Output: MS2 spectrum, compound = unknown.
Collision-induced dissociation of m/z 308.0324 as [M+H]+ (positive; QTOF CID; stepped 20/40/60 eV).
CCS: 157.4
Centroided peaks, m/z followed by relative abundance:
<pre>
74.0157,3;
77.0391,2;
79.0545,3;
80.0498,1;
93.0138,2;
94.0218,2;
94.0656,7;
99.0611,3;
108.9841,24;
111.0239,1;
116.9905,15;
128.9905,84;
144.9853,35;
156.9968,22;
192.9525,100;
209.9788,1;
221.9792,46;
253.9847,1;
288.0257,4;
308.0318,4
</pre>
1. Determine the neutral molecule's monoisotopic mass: 307.0245
2. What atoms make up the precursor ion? C12H13ClF2NO2S+
3. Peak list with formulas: 221.9792 C7H6ClFNO2S+, 192.9525 C6H3ClFO2S+, 128.9905 C6H3ClF+, 108.9841 C6H2Cl+, 94.0656 C6H8N+
4. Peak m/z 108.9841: C6H2Cl+
5. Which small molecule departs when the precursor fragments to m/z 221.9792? C5H7F
6. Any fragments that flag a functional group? 77.0391 = phenyl
7. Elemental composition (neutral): C12H12ClF2NO2S
8. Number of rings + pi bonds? 6
9. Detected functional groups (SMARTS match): sulfonamide, benzene ring, piperidine, pyrrolidine, aryl fluoride, aryl chloride
10. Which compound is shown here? (1R,5S,6R)-3-(2-chloro-4-fluorobenzenesulfonyl)-6-(fluoromethyl)-3-azabicyclo[3.1.0]hexane
11. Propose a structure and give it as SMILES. O=S(=O)(c1ccc(F)cc1Cl)N1CC2C(CF)C2C1
